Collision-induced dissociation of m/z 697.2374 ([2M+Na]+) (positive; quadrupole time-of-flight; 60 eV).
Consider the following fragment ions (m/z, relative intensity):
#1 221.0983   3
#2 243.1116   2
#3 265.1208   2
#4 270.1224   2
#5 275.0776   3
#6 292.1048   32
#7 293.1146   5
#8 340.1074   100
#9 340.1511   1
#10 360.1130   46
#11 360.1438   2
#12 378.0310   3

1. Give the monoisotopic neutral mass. 337.1238
2. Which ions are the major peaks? 360.1130 C16H17F2N3NaO3+
3. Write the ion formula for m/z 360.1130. C16H17F2N3NaO3+
4. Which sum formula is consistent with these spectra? C16H17F2N3O3
5. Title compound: N-{1-[3-(difluoromethoxy)phenyl]ethyl}-5H,6H,8H-imidazo[2,1-c][1,4]oxazine-2-carboxamide
6. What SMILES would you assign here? CC(NC(=O)c1cn2c(n1)COCC2)c1cccc(OC(F)F)c1
